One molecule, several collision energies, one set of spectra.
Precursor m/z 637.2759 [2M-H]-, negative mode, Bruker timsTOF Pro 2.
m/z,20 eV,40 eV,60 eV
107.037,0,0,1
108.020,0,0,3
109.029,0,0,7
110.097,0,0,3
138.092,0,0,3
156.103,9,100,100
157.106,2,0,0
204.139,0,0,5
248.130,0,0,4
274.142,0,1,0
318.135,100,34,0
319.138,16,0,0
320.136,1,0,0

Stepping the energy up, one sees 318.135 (C17H20NO5-) lose its lead to 156.103 (C8H14NO2-).
{"fragments": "318.135 C17H20NO5-; 156.103 C8H14NO2-", "formula": "C17H21NO5", "smiles": "O=C(O)CCC1CCCCN1C(=O)C1COc2ccccc2O1"}
